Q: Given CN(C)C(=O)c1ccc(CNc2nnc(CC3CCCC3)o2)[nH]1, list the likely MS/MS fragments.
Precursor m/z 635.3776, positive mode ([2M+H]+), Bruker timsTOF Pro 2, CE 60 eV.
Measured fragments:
151.0874 (100, C8H11N2O+), 168.1141 (13, C8H14N3O+), 106.0294 (7, C6H4NO+), 123.0922 (4, C7H11N2+), 108.0450 (2, C6H6NO+)
CCS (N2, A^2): 250.9
